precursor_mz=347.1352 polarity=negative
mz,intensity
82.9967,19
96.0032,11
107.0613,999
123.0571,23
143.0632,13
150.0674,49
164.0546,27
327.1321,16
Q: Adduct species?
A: [M-H]-
Q: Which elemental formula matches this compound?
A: C17H21FN4OS
Q: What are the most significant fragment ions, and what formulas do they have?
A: 150.0674 C7H8N3O-, 107.0613 C6H7N2-
Q: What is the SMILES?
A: Cc1ncc(C(=O)NCC2CC(F)CN2Cc2cccs2)c(C)n1
Q: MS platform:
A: Bruker timsTOF Pro 2
Q: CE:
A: 40 eV
Q: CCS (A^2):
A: 197.0
